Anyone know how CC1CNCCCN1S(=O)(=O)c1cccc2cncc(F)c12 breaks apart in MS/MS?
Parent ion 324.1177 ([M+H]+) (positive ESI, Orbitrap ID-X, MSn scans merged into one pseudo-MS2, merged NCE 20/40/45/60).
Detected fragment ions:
324.1173 <100%> (C15H19FN3O2S+)
99.0915 <66%> (C5H11N2+)
72.0805 <33%> (C4H10N+)
174.0461 <19%>
58.0649 <19%> (C3H8N+)
164.0505 <14%>
210.0018 <11%> (C9H5FNO2S+)
70.0649 <10%> (C4H8N+)
154.0398 <10%>
44.0494 <10%> (C2H6N+)
98.0963 <6%> (C6H12N+)
42.0338 <6%> (C2H4N+)
